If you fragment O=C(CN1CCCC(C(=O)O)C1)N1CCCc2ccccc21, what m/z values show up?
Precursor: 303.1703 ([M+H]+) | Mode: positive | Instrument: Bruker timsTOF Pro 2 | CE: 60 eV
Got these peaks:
strong (>30%): 99.045 [C5H7O2+] 142.087 [C7H12NO2+]
medium (5-30%): 81.034 [C5H5O+] 84.082 [C5H10N+] 96.082 [C6H10N+] 114.092 [C6H12NO+] 124.077 [C7H10NO+]
weak (<5%): 71.051 [C4H7O+] 74.062 [C3H8NO+] 94.066 [C6H8N+] 118.066 [C8H8N+]
CCS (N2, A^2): 174.8
